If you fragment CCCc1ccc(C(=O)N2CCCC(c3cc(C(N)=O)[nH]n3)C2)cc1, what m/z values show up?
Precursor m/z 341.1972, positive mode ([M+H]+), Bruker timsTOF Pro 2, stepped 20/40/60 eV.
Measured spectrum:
strong (>30%): 341.1977 [C19H25N4O2+] 147.0818 [C10H11O+]
medium (5-30%): 324.1713 [C19H22N3O2+] 119.0865 [C9H11+] 91.0554 [C7H7+]
weak (<5%): 117.0707 [C9H9+]
